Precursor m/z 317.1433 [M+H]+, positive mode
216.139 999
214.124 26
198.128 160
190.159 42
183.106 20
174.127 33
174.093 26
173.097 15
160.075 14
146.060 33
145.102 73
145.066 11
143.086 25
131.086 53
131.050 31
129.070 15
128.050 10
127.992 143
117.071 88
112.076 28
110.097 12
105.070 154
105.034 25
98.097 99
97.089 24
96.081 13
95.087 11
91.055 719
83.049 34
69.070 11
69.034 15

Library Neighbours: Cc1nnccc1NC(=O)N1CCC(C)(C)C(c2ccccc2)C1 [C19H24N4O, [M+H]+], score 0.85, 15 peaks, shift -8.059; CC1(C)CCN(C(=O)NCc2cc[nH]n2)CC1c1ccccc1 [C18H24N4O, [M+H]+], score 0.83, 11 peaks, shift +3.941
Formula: C16H20N4OS
Diagnostic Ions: 91.055 = benzyl/tropylium
Smiles: CC1(C)CCN(C(=O)Nc2nncs2)CC1c1ccccc1
Name: 4,4-dimethyl-3-phenyl-N-(1,3,4-thiadiazol-2-yl)piperidine-1-carboxamide
Instrument: Bruker timsTOF Pro 2
Collision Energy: 40 eV
Ccs: 169.4
